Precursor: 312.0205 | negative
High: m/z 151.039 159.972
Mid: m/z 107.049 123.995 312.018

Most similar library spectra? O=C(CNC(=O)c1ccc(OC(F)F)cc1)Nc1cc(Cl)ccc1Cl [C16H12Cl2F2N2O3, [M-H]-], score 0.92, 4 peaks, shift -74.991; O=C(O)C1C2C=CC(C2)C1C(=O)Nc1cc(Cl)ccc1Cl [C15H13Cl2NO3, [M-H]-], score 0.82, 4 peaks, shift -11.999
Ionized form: [M-H]-
Formulas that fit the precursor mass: C8H10F2N3O6P (+0.8 ppm), C10H14ClFNO5P (-1.4 ppm), C6H12F4N3O3PS (+1.5 ppm), C14H13Cl2NO3 (+1.7 ppm), C6H11ClF3N3O6 (-3.4 ppm); 38 CHNOPSFCl formulas within 5 ppm
Give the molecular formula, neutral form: C14H13Cl2NO3
Resolved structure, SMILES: O=C(O)C1CC=CCC1C(=O)Nc1cc(Cl)ccc1Cl
MS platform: Orbitrap ID-X
Which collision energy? NCE 15/20/60 merged
